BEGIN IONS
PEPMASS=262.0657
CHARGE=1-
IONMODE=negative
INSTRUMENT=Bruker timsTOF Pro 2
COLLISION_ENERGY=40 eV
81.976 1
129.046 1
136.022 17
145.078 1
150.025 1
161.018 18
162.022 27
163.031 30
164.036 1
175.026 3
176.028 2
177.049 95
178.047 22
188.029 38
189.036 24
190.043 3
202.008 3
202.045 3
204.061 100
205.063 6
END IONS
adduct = [M-H]-
neutral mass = 263.0728
fragments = 204.061 C10H10N3S-; 202.008 C9H4N3OS-; 188.029 C9H6N3S-; 177.049 C9H9N2S-; 161.018 C8H5N2S-
formula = C12H13N3O2S
rdbe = 8
smiles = CCc1cc2c(NC3CCOC3=O)ncnc2s1
